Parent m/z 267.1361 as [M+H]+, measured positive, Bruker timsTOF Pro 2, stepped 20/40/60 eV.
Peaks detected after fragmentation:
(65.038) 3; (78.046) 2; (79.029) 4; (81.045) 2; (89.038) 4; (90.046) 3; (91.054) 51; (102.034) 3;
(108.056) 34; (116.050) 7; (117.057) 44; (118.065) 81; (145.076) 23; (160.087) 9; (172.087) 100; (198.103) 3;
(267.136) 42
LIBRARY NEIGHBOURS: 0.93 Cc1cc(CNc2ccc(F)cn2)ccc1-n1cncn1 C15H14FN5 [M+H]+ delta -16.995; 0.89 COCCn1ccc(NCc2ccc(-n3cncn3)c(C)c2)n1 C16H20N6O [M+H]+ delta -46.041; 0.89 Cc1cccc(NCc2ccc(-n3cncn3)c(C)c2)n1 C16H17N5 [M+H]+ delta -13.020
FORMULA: C14H14N6
FRAGMENTS: 172.087 C10H10N3+; 160.087 C9H10N3+; 118.065 C8H8N+; 117.057 C8H7N+; 116.050 C8H6N+; 108.056 C5H6N3+; 91.054 C7H7+; 79.029 C4H3N2+
SMILES: Cc1cc(CNc2ncccn2)ccc1-n1cncn1
NAME: N-{[3-methyl-4-(1H-1,2,4-triazol-1-yl)phenyl]methyl}pyrimidin-2-amine
